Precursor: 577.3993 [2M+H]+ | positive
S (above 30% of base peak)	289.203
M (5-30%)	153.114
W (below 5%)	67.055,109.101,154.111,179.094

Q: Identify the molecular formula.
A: C16H24N4O
Q: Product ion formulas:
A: 289.203 C16H25N4O+, 179.094 C8H11N4O+, 153.114 C7H13N4+, 109.101 C8H13+
Q: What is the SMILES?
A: O=C(C1CCC2CC2CC1)N1CCC(c2nnc[nH]2)CC1
Q: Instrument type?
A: Bruker timsTOF Pro 2
Q: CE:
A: stepped 20/40/60 eV
Q: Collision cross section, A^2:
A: 253.9
